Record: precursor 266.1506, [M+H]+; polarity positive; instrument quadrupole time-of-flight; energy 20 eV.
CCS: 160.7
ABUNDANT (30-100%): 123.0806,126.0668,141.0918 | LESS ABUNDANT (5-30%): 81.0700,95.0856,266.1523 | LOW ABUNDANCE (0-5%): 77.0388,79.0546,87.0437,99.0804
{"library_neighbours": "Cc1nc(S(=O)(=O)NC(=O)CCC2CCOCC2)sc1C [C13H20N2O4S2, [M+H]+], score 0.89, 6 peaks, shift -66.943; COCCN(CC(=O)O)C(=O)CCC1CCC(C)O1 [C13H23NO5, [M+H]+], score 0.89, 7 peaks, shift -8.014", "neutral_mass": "265.1426", "formula": "C13H19N3O3", "groups": "amide, pyrimidine", "smiles": "Cc1cc(NC(=O)CCC2CCC(C)O2)nc(=O)[nH]1"}
